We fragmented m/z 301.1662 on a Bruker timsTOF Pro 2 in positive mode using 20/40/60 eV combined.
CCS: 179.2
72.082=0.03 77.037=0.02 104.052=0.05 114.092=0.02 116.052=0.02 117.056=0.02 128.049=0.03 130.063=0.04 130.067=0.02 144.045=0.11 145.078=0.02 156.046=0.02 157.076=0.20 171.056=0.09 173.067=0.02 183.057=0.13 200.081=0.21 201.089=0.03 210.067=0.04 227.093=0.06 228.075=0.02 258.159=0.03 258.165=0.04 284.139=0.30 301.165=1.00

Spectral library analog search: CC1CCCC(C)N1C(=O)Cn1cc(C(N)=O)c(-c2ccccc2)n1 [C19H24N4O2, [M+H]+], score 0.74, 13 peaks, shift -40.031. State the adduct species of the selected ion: [M+H]+. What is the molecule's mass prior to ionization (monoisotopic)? 300.1586. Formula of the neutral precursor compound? C16H20N4O2. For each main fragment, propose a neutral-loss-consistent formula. 284.139 C16H18N3O2+; 200.081 C11H10N3O+; 157.076 C10H9N2+. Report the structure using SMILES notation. CC(C)CNC(=O)Cn1cc(C(N)=O)c(-c2ccccc2)n1.
